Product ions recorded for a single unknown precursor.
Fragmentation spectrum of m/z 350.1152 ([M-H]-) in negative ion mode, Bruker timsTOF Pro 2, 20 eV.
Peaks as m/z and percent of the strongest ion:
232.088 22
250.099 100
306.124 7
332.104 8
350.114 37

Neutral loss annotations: H2O (water) to 332.104; CO2 (carbon dioxide) to 306.124. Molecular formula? C19H17N3O4. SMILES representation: Cc1cccc(-c2nc3ccccc3nc2O)c1NC(=O)CCC(=O)O.
